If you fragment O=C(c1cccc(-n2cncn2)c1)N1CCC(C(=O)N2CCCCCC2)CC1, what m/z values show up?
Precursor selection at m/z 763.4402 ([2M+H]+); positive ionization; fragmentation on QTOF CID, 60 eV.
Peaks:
382.2243 100 (C21H28N5O2+) | 255.1246 40 (C14H15N4O+) | 172.0513 27 (C9H6N3O+) | 100.1128 18 (C6H14N+) | 283.1195 17 (C15H15N4O2+) | 193.1701 3 (C12H21N2+) | 209.1661 3 (C12H21N2O+)
